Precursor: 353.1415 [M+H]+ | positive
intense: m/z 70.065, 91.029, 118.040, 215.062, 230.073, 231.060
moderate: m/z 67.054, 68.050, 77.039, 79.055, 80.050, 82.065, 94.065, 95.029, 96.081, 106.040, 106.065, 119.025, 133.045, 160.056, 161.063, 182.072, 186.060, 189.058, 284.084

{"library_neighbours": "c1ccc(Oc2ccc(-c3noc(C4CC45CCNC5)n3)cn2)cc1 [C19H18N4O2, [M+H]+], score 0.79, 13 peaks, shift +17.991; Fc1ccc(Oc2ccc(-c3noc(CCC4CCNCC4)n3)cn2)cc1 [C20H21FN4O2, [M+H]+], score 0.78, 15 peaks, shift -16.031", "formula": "C19H17FN4O2", "diagnostic_ions": "77.039 = phenyl, 70.065 = pyrrolinium (proline/pyrrolidine immonium)", "groups": "secondary amine, benzene ring, pyridine, pyrrolidine, aryl fluoride", "smiles": "Fc1ccc(Oc2ccc(-c3noc(C4CC45CCNC5)n3)cn2)cc1", "instrument": "Bruker timsTOF Pro 2", "collision_energy": "60 eV", "ccs": "195.8"}
